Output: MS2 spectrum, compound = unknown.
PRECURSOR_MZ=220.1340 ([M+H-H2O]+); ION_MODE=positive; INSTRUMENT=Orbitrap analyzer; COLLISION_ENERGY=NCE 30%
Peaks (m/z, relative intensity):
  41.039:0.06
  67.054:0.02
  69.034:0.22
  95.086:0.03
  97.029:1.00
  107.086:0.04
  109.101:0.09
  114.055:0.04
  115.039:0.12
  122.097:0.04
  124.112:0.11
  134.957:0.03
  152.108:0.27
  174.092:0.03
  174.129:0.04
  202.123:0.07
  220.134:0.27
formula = C13H19NO3
smiles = O=C(O)C1(C(=O)N2CC3CCCCC3C2)CC1
